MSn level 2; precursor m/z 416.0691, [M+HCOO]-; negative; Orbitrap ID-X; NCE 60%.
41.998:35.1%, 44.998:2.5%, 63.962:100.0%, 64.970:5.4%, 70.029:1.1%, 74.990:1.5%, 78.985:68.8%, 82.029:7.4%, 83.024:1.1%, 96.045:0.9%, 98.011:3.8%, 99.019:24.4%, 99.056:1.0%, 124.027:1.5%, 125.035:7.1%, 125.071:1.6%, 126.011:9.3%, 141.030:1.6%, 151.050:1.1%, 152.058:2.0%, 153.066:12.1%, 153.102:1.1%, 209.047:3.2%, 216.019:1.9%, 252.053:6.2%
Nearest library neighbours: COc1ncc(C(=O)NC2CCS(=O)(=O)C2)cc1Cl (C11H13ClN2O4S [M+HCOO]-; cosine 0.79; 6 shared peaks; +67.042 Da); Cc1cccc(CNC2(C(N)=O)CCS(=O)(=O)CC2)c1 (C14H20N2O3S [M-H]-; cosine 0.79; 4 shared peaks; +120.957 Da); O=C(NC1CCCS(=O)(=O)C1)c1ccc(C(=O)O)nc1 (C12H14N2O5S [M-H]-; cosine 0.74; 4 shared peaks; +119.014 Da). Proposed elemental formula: C15H18ClN3O4S. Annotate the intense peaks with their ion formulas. 41.998 CNO-. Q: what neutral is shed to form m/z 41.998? C15H19ClN2O5S. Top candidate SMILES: O=C(CN1CCN(c2cccc(Cl)c2)C1=O)NC1CCS(=O)(=O)C1.
